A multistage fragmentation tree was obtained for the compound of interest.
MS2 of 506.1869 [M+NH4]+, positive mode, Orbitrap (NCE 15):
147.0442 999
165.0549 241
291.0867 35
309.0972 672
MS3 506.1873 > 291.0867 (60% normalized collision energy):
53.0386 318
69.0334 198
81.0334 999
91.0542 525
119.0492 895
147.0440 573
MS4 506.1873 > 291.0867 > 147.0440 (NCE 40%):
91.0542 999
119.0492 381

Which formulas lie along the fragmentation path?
C21H32NO13+ -(C6H17NO7)-> C15H15O6+ -(C6H8O4)-> C9H7O2+
1. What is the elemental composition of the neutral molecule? C21H28O13
2. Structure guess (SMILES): O=C(C=Cc1ccc(O)cc1)OCC1OC(O)C(OC2OC(CO)C(O)C(O)C2O)C(O)C1O
